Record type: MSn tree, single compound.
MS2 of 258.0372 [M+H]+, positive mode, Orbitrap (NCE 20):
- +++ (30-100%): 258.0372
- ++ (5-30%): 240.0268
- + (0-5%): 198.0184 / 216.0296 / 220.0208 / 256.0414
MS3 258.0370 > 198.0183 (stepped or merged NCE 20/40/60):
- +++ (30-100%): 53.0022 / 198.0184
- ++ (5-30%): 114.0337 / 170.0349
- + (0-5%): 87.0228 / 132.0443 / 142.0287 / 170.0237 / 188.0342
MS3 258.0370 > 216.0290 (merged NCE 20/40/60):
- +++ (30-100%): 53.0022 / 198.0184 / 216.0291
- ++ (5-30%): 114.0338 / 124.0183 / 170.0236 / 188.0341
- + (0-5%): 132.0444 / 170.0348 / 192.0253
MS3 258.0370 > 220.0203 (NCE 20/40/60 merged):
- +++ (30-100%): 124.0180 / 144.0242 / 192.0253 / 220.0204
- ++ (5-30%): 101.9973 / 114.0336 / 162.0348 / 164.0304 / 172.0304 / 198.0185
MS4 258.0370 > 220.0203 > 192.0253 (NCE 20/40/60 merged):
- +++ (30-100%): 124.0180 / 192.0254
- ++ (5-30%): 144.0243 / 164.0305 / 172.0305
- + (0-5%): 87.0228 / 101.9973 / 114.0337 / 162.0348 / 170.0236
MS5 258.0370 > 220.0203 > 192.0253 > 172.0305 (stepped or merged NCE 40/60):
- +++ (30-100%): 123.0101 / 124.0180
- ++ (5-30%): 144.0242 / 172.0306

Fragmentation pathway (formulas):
C11H7F3NO3+ -(F3H3)-> C11H4NO3+
C11H7F3NO3+ -(FH3O)-> C11H4F2NO2+ -(CO)-> C10H4F2NO+
Empirical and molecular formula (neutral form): C11H6F3NO3. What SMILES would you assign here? O=C(O)c1c[nH]c2c(C(F)(F)F)cccc2c1=O.
